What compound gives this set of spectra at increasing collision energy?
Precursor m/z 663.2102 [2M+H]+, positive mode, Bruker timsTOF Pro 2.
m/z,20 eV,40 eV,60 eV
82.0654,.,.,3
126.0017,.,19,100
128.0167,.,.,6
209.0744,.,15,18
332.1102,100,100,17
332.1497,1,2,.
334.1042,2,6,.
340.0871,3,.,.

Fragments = 209.0744 C10H13N2OS+, 126.0017 C5H4NOS+
Formula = C13H21N3O3S2
Smiles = C(=O)(c1csnc1C)N1CCC(NS(=O)(=O)CCC)CC1
